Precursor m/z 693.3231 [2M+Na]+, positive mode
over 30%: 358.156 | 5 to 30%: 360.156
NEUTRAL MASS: 335.1667
FORMULA: C17H25N3O2S
PRECURSOR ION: C34H50N6NaO4S2+
INSTRUMENT: Bruker timsTOF Pro 2
COLLISION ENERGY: 20 eV
CCS: 260.9
